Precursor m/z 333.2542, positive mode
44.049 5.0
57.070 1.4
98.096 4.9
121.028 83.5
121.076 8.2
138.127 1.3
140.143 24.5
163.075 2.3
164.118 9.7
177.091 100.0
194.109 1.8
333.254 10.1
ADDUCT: [M+H]+
FORMULA: C20H32N2O2
PRECURSOR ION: C20H33N2O2+
SMILES: c1cc(C(=O)NCC2CCN(C(C)C)CC2)ccc1OCCCC
INSTRUMENT: Orbitrap ID-X
COLLISION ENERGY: 45% (normalized)
